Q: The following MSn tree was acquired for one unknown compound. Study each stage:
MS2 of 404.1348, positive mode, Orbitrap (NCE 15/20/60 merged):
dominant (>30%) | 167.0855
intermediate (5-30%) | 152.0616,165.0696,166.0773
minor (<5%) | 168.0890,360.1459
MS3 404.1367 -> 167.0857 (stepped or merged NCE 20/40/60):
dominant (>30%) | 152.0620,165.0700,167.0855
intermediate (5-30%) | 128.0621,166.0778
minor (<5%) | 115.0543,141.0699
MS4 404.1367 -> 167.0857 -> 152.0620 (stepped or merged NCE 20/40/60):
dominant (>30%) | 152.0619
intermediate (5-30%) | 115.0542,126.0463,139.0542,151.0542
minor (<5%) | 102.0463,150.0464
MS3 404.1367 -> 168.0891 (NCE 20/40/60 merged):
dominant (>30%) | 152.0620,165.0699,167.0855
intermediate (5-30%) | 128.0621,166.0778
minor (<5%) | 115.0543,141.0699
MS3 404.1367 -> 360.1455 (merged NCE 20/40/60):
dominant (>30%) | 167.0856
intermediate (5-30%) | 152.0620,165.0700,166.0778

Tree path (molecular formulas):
C21H18N5O4+ -(C8H7N5O4)-> C13H11+ -(CH3)-> C12H8+
C21H18N5O4+ -(CO2)-> C20H18N5O2+
1. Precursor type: [M+H]+
2. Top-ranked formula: C21H17N5O4
3. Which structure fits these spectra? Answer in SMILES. O=C(O)Cn1cnc2c(NC(=O)OC(c3ccccc3)c3ccccc3)ncnc21
